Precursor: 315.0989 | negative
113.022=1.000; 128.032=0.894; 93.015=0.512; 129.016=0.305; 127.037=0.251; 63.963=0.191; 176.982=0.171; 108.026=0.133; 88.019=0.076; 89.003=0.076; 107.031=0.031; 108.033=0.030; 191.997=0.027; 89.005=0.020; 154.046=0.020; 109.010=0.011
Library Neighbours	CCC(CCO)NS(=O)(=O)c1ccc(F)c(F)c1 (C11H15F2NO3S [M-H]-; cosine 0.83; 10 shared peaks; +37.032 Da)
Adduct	[M-H]-
Candidate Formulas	C16H22ClFOS (-0.7 ppm), C12H12F4N6 (+0.7 ppm), C14H18F2N2O2S (+1.5 ppm), C12H17F5N2S (+9.2 ppm); 61 CHNOPSFCl formulas within 10 ppm
Formula	C14H18F2N2O2S
Smiles	O=S(=O)(NC1CCN2CCCCC12)c1cc(F)cc(F)c1
Instrument	Bruker timsTOF Pro 2
Collision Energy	60 eV
Ccs	168.4
